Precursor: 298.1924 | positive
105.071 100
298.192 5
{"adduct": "[M+H]+", "formula": "C18H23N3O", "precursor_ion": "C18H24N3O+", "fragments": "105.071 C8H9+", "rdbe": "9", "smiles": "Cc1cccc(Cn2nc(C(C)(C)C)c(CCC#N)c2O)c1", "instrument": "Bruker timsTOF Pro 2", "collision_energy": "20 eV", "ccs": "174.3"}
